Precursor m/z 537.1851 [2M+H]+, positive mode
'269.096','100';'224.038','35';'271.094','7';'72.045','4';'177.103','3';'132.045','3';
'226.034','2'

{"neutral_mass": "268.0882", "formula": "C12H16N2O3S", "precursor_ion": "C24H33N4O6S2+", "fragments": "269.096 C12H17N2O3S+, 224.038 C10H10NO3S+, 72.045 C3H6NO+", "rdbe": "6", "groups": "amide; aniline nitrogen; sulfonamide; benzene ring", "smiles": "S1(=O)(=O)CCCN1c1ccc(C(=O)N(C)C)cc1", "instrument": "Bruker timsTOF Pro 2", "collision_energy": "20/40/60 eV combined", "ccs": "212.6"}
